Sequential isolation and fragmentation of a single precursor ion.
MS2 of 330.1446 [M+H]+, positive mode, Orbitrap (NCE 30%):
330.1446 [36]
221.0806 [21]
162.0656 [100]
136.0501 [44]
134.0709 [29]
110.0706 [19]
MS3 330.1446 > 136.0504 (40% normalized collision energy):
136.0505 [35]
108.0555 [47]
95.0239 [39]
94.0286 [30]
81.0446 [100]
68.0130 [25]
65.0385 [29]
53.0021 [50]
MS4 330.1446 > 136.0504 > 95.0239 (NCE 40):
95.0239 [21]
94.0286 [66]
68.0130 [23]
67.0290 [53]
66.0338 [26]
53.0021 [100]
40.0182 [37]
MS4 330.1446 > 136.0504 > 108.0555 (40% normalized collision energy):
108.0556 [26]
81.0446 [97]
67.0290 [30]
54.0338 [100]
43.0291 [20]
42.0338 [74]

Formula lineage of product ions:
C17H20N3O4+ -(C11H14O3)-> C6H6N3O+ -(C2H3N)-> C4H3N2O+
C17H20N3O4+ -(C11H14O3)-> C6H6N3O+ -(CO)-> C5H6N3+
FORMULA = C17H19N3O4
SMILES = COc1cc(C2CC(=O)c3cnc(N)nc3C2)cc(OC)c1OC
